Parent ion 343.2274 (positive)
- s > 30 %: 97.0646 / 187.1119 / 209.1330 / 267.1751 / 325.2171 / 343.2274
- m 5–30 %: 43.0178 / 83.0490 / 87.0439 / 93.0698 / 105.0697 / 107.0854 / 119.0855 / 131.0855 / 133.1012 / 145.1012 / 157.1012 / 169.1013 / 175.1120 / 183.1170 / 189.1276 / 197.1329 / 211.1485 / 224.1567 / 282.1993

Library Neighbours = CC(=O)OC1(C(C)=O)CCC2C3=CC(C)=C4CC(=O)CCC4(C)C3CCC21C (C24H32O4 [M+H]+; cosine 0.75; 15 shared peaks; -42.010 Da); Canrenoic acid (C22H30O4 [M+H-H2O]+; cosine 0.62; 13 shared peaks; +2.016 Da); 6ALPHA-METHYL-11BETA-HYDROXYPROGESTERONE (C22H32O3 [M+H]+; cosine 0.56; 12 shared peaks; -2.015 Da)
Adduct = [M+H]+
Neutral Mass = 342.2195
Candidate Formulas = C22H30O3 (+1.8 ppm), C12H31FN6O2S (-3.5 ppm), C10H25F3N10 (-4.2 ppm); 13 CHNOPSFCl formulas within 5 ppm
Formula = C22H30O3
Precursor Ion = C22H31O3+
Fragments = 325.2171 C22H29O2+; 267.1751 C19H23O+; 209.1330 C16H17+; 187.1119 C13H15O+; 97.0646 C6H9O+
Class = Pregnane steroids
Name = megestrol
Smiles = CC(=O)C1(O)CCC2C3C=C(C)C4=CC(=O)CCC4(C)C3CCC21C
Instrument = Orbitrap ID-X
Collision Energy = NCE 20/30/60 merged
